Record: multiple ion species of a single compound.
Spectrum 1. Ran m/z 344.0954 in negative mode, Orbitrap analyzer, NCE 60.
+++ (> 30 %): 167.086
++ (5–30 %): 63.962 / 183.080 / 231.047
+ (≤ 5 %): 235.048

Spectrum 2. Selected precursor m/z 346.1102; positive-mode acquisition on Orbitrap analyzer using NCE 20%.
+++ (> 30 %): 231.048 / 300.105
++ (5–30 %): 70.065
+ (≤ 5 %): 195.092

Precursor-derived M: 345.1027 from 344.0954 as [M-H]-; 345.1029 from 346.1102 as [M+H]+.
Proposed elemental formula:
C18H19NO4S
For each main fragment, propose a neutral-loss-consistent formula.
from the [M+H]+ precursor, 300.105 C17H18NO2S+; 231.048 C13H11O2S+; 70.065 C4H8N+
Any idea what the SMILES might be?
Cc1ccc(-c2ccc(S(=O)(=O)N3CCCC3C(=O)O)cc2)cc1
